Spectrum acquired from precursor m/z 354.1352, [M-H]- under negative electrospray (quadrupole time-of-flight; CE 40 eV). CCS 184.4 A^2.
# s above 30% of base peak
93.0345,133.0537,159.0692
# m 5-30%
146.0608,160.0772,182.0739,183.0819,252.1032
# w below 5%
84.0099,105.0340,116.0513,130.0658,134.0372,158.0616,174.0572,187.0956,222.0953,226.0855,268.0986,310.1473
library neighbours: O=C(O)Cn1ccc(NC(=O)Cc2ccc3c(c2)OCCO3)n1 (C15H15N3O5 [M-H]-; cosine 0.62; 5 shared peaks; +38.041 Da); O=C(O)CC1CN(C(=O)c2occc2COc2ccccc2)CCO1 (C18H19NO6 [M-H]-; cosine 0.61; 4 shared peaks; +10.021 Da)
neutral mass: 355.1420
formula: C20H21NO5
precursor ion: C20H20NO5-
rdbe: 11
name: 2-{4-[4-(phenoxymethyl)benzoyl]morpholin-3-yl}acetic acid
smiles: C(C(=O)O)C1COCCN1C(=O)c1ccc(COc2ccccc2)cc1
